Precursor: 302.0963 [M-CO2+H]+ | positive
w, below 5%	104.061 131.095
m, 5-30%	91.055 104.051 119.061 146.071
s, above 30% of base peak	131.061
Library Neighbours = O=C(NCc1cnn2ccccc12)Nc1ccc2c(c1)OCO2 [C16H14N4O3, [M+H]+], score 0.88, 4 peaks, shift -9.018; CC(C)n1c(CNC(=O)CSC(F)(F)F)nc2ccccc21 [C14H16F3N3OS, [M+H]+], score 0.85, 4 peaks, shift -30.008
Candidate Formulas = C16H15N3O4S (+1.5 ppm), C14H17F2N3OS2 (+2.2 ppm), C9H20N3O7PS (+8.4 ppm); 90 CHNOPSFCl formulas within 10 ppm
Formula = C16H15N3O4S
Smiles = Cc1ccc(S(=O)(=O)NCc2nc3cc(C(=O)O)ccc3[nH]2)cc1
Name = 2-[(4-methylbenzenesulfonamido)methyl]-1H-1,3-benzodiazole-5-carboxylic acid
Instrument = Bruker timsTOF Pro 2
Collision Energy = 40 eV
Ccs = 171.3
